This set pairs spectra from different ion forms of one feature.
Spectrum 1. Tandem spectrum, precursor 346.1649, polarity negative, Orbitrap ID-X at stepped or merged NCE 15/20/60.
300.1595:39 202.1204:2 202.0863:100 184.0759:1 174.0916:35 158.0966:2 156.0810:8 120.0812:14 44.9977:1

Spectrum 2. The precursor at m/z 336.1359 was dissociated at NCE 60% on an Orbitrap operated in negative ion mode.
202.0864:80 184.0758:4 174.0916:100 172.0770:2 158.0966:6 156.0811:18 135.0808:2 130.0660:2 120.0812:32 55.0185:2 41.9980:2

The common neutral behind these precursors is 301.1667 from 346.1649 as [M+HCOO]-, 301.1665 from 336.1359 as [M+Cl]-.
- Formula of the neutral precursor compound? C18H23NO3
- Product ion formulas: from the [M+HCOO]- precursor, 300.1595 C18H22NO3-, 202.0863 C12H12NO2-, 174.0916 C11H12NO-, 156.0810 C11H10N-, 120.0812 C8H10N-
- Write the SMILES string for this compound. C(=O)(Nc1cc(C)ccc1C)C1CC(=O)OC12CCCCC2
